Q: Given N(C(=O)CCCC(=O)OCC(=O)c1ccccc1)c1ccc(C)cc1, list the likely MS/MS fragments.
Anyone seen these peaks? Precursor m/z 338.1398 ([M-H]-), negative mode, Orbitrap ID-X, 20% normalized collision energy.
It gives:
69.034 10 C4H5O-
121.029 17
135.045 91 C8H7O2-
143.086 13
160.077 5 C10H10NO-
187.077 60 C12H11O2-
202.087 100 C12H12NO2-
276.140 21
